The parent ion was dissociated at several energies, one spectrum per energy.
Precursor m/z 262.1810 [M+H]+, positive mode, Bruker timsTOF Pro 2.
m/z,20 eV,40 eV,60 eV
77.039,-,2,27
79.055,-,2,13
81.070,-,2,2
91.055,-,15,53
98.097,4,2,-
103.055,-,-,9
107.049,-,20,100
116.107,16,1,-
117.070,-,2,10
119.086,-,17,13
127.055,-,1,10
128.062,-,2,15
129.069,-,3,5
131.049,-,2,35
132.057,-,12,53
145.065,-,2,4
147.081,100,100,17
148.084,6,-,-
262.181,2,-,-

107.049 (C7H7O+) becomes the base peak at high energy, while 147.081 (C10H11O+) holds that role at low energy.
{"fragments": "147.081 C10H11O+, 132.057 C9H8O+, 131.049 C9H7O+, 128.062 C10H8+, 119.086 C9H11+, 117.070 C9H9+, 116.107 C6H14NO+, 107.049 C7H7O+", "formula": "C16H23NO2", "smiles": "Oc1ccc2c(c1)C(NCC1CCCC1O)CCC2"}
